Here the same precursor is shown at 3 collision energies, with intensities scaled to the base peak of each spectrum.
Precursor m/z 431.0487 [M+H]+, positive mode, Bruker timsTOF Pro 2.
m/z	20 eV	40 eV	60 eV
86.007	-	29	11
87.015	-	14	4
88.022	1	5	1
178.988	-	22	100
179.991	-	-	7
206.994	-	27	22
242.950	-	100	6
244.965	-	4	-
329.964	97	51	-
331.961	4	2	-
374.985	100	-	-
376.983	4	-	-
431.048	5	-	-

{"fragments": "374.985 C11H11ClF3N2O3S2+, 329.964 C10H8ClF3NO2S2+", "formula": "C15H18ClF3N2O3S2", "name": "N-tert-butyl-3-[4-chloro-3-(trifluoromethyl)benzenesulfonyl]-1,3-thiazolidine-4-carboxamide", "smiles": "CC(C)(C)NC(=O)C1CSCN1S(=O)(=O)c1ccc(Cl)c(C(F)(F)F)c1"}
